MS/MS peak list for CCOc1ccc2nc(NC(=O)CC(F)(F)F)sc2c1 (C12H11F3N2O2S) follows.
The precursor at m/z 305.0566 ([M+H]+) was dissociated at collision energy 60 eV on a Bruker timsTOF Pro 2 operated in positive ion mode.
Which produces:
Intense (>30%) at m/z 125.006 167.028.
Moderate (5-30%) at m/z 83.011 [C2H2F3+] 90.999 [C3HF2O+] 96.045 97.011 108.045 111.008 122.006 [C6H4NS+] 122.991 134.048 138.025 140.017 165.012 166.020 193.007 [C8H5N2O2S+].
